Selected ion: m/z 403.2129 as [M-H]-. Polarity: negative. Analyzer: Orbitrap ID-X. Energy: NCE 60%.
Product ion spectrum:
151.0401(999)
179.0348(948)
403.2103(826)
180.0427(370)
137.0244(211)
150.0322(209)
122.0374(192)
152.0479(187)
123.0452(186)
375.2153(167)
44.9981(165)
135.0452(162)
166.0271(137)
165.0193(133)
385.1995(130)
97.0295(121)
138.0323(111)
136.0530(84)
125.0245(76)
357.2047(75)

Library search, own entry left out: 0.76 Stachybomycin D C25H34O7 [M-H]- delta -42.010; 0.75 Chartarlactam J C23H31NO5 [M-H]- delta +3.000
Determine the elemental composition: C23H32O6
Moieties: aldehyde, phenol, alcohol, benzene ring
Connectivity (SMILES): CC1CCC2C(C)(C)C(O)C(O)CC2(C)C12Cc1c(O)cc(CO)c(C=O)c1O2
Any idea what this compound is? Mer NF5003B
